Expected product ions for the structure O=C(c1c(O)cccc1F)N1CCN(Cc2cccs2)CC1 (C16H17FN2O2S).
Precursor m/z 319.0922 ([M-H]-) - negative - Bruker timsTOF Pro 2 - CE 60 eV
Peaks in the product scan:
Intense at m/z 111.0252 [C6H4FO-]	124.0331 [C7H5FO-].
Moderate at m/z 82.9959 [C4H3S-]	91.0186 [C6H3O-]	110.0172 [C6H3FO-].
Faint at m/z 104.0272 [C7H4O-]	118.0289 [C7H4NO-]	131.0377 [C8H5NO-]	144.0452 [C9H6NO-]	146.0244 [C8H4NO2-]	159.0348	160.0400 [C9H6NO2-]	166.0658	183.0581	203.0624 [C11H8FN2O-].
Collision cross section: 177.8
